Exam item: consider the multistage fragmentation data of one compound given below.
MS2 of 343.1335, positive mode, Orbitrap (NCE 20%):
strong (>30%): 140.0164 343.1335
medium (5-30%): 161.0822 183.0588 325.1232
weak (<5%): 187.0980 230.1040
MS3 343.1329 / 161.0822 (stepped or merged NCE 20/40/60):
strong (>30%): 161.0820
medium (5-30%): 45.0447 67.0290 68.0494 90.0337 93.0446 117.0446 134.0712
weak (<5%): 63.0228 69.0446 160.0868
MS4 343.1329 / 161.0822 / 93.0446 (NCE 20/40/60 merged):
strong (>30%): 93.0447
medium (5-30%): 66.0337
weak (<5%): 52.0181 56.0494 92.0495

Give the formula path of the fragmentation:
C16H19N6OS+, minus C8H10N2OS gives C8H9N4+, minus C3H4N2 gives C5H5N2+
{"adduct": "[M+H]+", "formula": "C16H18N6OS", "smiles": "Cc1nc(C)c(C(=O)NCCNc2cc(-n3cccc3)ncn2)s1"}
